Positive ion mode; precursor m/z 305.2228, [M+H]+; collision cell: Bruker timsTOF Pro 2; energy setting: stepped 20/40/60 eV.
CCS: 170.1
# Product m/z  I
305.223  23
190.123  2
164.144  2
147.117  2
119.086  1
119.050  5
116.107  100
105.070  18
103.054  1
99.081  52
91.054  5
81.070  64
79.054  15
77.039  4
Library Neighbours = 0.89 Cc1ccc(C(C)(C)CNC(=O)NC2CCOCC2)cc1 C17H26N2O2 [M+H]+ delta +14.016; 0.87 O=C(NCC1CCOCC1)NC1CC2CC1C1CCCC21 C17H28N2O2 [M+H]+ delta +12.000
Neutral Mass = 304.2151
Formula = C18H28N2O2
Fragments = 116.107 C6H14NO+; 99.081 C6H11O+; 91.054 C7H7+; 81.070 C6H9+; 79.054 C6H7+
Groups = urea, benzene ring
Smiles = Cc1ccccc1C(C)(C)CNC(=O)NC1CCCOCC1
